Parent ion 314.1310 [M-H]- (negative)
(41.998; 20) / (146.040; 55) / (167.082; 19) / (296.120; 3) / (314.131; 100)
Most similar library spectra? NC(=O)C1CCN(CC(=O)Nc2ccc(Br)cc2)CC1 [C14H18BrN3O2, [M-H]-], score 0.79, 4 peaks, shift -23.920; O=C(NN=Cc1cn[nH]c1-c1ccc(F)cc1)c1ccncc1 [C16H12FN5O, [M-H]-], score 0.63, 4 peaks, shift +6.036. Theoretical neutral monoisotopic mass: 315.1383. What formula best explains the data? C17H18FN3O2. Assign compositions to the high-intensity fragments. 167.082 C8H11N2O2-, 146.040 C9H5FN-, 41.998 CNO-. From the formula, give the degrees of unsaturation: 10. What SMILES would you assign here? NC(=O)C1(NC(=O)c2cnc3ccc(F)cc3c2)CCCCC1. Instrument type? Orbitrap ID-X. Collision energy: NCE 20/45/60 merged.
